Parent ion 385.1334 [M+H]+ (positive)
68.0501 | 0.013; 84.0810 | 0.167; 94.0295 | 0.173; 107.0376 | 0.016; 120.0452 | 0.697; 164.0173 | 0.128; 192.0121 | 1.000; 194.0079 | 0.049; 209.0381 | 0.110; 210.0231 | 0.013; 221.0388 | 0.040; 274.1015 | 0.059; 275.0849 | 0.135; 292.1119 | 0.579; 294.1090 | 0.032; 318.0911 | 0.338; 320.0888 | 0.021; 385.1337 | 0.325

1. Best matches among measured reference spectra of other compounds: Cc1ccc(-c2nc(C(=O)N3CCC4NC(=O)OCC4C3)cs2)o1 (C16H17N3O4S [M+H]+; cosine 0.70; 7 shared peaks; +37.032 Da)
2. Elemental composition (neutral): C19H20N4O3S
3. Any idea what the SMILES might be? Cc1ccc(-c2nc(C(=O)N3CCC(NC(=O)c4ccc[nH]4)CC3)cs2)o1
4. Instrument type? Bruker timsTOF Pro 2
5. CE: 20/40/60 eV combined
6. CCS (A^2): 189.8
